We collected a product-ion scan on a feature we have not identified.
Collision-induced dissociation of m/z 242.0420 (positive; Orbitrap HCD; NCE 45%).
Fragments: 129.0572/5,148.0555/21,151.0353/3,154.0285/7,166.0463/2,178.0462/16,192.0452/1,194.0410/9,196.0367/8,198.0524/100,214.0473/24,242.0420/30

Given [M+H]+, one obtains M = 242.0420 - 1.0073 = 241.0347 Da.
We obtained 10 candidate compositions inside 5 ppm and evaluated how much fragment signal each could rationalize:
C9H3N7O2 -0.4 ppm, 67%
C11H6F3NO2 -1.4 ppm, 97%
C6H12FN3O2S2 -3.2 ppm, 92%
m/z 129.0572 cannot arise from C6H12FN3O2S2, but from C11H6F3NO2 it is readily C9H7N+.
Best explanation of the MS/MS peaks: C11H6F3NO2 (-1.4 ppm, RDBE 8).
Sub-formulas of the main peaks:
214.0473 C10H7F3NO+, loss of carbon monoxide (CO)
198.0524 C10H7F3N+, loss of carbon dioxide (CO2)
196.0367 C10H5F3N+, loss of formic acid (or H2O + CO) (CH2O2)
194.0410 C10H6F2NO+, loss of CHFO
178.0462 C10H6F2N+, loss of CHFO2
154.0285 C10H4NO+, loss of CH3F3O
129.0572 C9H7N+, loss of C2F3O2
Possible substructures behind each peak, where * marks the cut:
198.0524 *c1cnc2ccccc2c1C(F)(F)F
196.0367 *c1cnc2ccccc2c1C(F)(F)F
154.0285 *C(=O)c1cnc2ccccc2c1*
129.0572 *c1cnc2ccccc2c1*
Best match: O=C(O)c1cnc2ccccc2c1C(F)(F)F [C11H6F3NO2]
